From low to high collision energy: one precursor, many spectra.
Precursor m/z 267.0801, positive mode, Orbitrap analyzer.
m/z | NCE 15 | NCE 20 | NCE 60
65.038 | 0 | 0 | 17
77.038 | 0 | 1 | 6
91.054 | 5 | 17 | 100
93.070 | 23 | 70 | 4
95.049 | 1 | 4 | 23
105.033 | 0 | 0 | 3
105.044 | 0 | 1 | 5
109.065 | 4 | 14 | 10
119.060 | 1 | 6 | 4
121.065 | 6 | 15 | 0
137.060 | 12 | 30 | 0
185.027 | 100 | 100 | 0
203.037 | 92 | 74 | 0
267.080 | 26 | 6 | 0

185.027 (C8H9O3S+) dominates at low energy and 91.054 (C7H7+) at high energy.
- Which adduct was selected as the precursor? [M+H]+
- Elemental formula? C12H14N2O3S
- Molecular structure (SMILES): COc1ccc(C)cc1S(=O)(=O)n1ccc(C)n1
